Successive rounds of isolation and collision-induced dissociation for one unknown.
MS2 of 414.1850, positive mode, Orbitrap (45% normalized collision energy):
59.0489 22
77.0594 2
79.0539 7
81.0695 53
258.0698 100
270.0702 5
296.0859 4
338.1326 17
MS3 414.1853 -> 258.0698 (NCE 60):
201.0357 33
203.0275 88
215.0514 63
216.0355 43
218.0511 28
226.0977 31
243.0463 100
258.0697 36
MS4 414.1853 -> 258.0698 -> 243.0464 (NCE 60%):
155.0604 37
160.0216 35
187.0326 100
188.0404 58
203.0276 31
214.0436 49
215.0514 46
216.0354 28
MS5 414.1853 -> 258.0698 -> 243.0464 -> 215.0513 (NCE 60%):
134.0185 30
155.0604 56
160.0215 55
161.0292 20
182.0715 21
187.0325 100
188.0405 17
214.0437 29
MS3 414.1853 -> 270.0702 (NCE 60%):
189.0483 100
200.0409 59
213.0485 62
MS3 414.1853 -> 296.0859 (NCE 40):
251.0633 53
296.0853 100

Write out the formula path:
C22H28N3O3S+ -(C9H16O2)-> C13H12N3OS+ -(CH3)-> C12H9N3OS+ -(CO)-> C11H9N3S+
C22H28N3O3S+ -(C8H16O2)-> C14H12N3OS+
C22H28N3O3S+ -(C6H14O2)-> C16H14N3OS+
Adduct: [M+H]+
Formula: C22H27N3O3S
Smiles: COCCOC1CCC(Nc2cc(=O)n(C)c3ccc(-c4cncs4)cc23)CC1
Name: CD38 inhibitor 1
